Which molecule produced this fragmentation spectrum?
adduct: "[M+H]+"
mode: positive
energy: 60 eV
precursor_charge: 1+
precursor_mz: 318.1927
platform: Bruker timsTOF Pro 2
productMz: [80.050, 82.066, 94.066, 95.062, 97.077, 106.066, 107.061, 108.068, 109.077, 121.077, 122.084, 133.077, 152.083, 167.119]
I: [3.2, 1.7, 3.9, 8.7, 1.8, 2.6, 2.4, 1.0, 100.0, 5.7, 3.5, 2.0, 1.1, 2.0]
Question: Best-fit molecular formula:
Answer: C16H23N5O2
Question: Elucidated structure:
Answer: Cc1cc(CNC(=O)C2CCCOC2c2ccnn2C)n(C)n1
